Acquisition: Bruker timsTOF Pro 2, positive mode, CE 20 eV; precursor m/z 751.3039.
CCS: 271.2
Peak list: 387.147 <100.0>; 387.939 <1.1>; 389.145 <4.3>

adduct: [2M+Na]+
neutral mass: 364.1569
formula: C17H24N4O3S
